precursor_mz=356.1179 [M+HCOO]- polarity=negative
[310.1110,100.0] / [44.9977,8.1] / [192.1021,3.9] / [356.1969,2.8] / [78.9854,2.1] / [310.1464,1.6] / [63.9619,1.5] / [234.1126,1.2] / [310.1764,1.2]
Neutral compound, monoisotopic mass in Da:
311.1191
Possible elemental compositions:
C15H21NO4S (+1.8 ppm), C12H22FNO5S (-1.8 ppm), C16H17N5S (-2.5 ppm); 18 CHNOPSFCl formulas within 5 ppm
What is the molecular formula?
C15H21NO4S
Contained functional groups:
amide; sulfone; benzene ring
Elucidated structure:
O=S1(=O)CCC(NC(=O)c2ccc(OCCCC)cc2)C1
Instrument:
Orbitrap ID-X
Energy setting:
20% (normalized)
